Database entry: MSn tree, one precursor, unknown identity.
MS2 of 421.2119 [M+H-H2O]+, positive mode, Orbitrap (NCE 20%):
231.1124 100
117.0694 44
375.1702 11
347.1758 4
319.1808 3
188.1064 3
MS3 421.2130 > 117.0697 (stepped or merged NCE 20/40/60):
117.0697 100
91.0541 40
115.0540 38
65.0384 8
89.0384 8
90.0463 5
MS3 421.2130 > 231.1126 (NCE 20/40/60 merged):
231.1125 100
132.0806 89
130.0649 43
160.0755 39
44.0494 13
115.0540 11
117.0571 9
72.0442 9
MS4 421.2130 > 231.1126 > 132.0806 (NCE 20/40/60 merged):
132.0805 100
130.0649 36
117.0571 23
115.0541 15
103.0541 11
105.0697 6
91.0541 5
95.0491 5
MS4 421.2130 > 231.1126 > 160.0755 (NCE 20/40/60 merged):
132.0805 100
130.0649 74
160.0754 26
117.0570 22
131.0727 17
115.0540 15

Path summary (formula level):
C25H29N2O4+ -(C16H20N2O4)-> C9H9+
C25H29N2O4+ -(C12H14O2)-> C13H15N2O2+ -(C4H5NO2)-> C9H10N+
C25H29N2O4+ -(C12H14O2)-> C13H15N2O2+ -(C3H5NO)-> C10H10NO+
Formula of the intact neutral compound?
C25H30N2O5
Substance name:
quinapril
Structure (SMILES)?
CCOC(=O)C(CCc1ccccc1)NC(C)C(=O)N1Cc2ccccc2CC1C(=O)O
